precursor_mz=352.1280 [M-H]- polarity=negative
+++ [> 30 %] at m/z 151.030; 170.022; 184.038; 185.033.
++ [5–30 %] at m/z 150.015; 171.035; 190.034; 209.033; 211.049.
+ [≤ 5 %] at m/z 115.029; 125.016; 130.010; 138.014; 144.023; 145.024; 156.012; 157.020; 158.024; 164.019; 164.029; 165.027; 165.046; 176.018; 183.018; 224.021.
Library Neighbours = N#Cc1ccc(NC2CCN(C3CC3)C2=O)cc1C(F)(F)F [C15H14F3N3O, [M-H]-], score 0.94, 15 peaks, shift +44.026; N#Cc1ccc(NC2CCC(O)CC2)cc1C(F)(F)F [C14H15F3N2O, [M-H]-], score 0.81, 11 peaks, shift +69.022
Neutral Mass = 353.1351
Formula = C17H18F3N3O2
Fragments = 211.049 C10H6F3N2-, 185.033 C8H4F3N2-, 184.038 C9H5F3N-, 170.022 C8H3F3N-, 151.030 C10H3N2-
Name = 4-{[1-(oxan-4-yl)-2-oxopyrrolidin-3-yl]amino}-2-(trifluoromethyl)benzonitrile
Smiles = N#Cc1ccc(NC2CCN(C3CCOCC3)C2=O)cc1C(F)(F)F
Instrument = Bruker timsTOF Pro 2
Collision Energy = 60 eV
Ccs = 184.6
